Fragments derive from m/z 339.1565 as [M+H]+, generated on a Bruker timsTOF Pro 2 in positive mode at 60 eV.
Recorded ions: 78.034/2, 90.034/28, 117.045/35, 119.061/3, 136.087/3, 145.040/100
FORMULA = C17H18N6O2
SMILES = Cn1nccc1C1NC(=O)CCC1NC(=O)c1cnn2ccccc12
